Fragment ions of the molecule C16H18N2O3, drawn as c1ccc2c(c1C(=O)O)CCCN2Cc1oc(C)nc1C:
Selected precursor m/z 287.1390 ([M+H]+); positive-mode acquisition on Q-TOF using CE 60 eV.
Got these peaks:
{144.0811 : 100 / 130.0656 : 77 / 117.0594 : 58 / 182.0966 : 58 / 98.0606 : 48 / 168.0806 : 48 / 131.0728 : 47 / 167.0732 : 40 / 143.0730 : 39 / 91.0546 : 39 / 116.0508 : 34 / 181.0885 : 34 / 174.0555 : 33 / 128.0557 : 30 / 154.0654 : 29}
Collision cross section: 170.7
